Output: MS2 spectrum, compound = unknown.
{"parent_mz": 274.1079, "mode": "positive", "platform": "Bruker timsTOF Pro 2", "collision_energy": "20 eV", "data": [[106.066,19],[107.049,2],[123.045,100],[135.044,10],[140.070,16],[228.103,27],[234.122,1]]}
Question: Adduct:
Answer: [M+H]+
Question: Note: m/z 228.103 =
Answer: C14H14NO2+
Question: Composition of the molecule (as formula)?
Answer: C15H15NO4
Question: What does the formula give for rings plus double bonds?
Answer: 9
Question: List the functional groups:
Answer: carboxylic acid; amide; benzene ring; furan
Question: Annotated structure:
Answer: CCc1ccc(C(=O)NC(C(=O)O)c2ccccc2)o1
